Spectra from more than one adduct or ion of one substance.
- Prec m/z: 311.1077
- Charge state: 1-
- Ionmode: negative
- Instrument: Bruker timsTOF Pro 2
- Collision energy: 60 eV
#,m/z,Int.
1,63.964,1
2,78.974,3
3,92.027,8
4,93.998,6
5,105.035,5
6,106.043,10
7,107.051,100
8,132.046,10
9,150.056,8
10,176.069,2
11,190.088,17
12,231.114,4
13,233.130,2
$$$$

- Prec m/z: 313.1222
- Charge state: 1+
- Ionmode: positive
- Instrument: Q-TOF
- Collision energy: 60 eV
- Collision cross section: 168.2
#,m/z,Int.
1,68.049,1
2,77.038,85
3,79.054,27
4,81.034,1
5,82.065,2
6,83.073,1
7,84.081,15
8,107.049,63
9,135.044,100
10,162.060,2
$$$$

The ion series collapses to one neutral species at 312.1150 from 311.1077 as [M-H]-; 312.1149 from 313.1222 as [M+H]+.
1. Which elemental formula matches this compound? C14H20N2O4S
2. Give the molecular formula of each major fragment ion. from the [M+H]+ precursor, 135.044 C8H7O2+, 107.049 C7H7O+, 84.081 C5H10N+, 79.054 C6H7+, 77.038 C6H5+
3. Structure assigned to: 2-hydroxy-N-[(1-methanesulfonylpyrrolidin-3-yl)methyl]-4-methylbenzamide
4. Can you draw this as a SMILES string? Cc1ccc(C(=O)NCC2CCN(S(C)(=O)=O)C2)c(O)c1
